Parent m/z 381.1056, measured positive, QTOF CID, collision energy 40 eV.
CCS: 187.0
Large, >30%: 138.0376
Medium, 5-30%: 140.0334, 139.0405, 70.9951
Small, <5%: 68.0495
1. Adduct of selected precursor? [M+H]+
2. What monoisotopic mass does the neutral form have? 380.0977
3. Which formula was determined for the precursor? C16H21N4O3S2+
4. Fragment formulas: 138.0376 C7H8NS+
5. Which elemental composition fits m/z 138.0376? C7H8NS+
6. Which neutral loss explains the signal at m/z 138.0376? C9H13N3O3S
7. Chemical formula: C16H20N4O3S2
8. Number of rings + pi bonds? 9
9. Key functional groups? sulfonamide; thiazole; pyrimidine
10. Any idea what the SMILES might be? CCS(=O)(=O)N1CCc2c(ncn(Cc3csc(C4CC4)n3)c2=O)C1
